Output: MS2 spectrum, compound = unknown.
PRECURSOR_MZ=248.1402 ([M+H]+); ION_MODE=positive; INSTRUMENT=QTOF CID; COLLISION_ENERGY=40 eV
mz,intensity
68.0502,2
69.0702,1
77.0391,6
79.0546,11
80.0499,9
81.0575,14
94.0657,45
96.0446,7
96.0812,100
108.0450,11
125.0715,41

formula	C13H17N3O2
smiles	O=C(NCc1cncc(O)c1)C12CCC1CNC2
name	rac-(1R,5R)-N-[(5-hydroxypyridin-3-yl)methyl]-3-azabicyclo[3.2.0]heptane-1-carboxamide
